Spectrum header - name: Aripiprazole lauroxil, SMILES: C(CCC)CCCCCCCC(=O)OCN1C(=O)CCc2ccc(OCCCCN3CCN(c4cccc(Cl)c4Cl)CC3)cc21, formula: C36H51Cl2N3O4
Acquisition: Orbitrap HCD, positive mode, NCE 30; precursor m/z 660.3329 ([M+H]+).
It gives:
up to 5%: 98.0963 [C6H12N+] 110.0962 [C7H12N+] 178.0862 [C10H12NO2+] 200.0028 [C9H8Cl2N+] 227.0143 [C10H9Cl2N2+] 229.0295 [C10H11Cl2N2+] 247.1000 [C14H16ClN2+]
5 to 30%: 190.0862 [C11H12NO2+] 460.1550 [C24H28Cl2N3O2+]
over 30%: 228.0216 232.1334 [C14H18NO2+] 283.0765 [C14H17Cl2N2+]
